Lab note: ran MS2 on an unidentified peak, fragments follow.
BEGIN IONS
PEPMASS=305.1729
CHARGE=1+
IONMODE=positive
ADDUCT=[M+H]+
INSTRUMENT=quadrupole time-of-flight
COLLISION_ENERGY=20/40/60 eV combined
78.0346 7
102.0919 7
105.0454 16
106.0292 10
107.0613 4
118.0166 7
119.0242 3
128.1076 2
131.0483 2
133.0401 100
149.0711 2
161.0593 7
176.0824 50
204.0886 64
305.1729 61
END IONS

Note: [M+H]+ assumed; M = 305.1729 - 1.0073 = 304.1656 Da.
Q: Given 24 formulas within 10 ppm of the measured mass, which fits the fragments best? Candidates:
C14H20N6O2 +2.8 ppm, 100%
C9H21ClN10 +5.6 ppm, 51%
C9H18F2N10 -9.1 ppm, 71%
C11H21F5N4 -9.9 ppm, 61%
C15H29O2PS +10.0 ppm, 45%
We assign C14H20N6O2, which fits the MS/MS peaks best (+2.8 ppm; RDBE = 8).
Going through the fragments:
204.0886 C9H10N5O+, loss of C5H11NO
107.0613 C6H7N2+, loss of C8H14N4O2
105.0454 C6H5N2+, loss of C8H16N4O2
102.0919 C5H12NO+, loss of C9H9N5O
Give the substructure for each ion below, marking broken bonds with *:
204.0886 *CCNC(=O)c1cnc2c(c1)nnn2C
102.0919 *N1CCCOCC1
Solution: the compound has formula C14H20N6O2 and SMILES C(=O)(NCCN1CCCOCC1)c1cnc2c(c1)nnn2C.
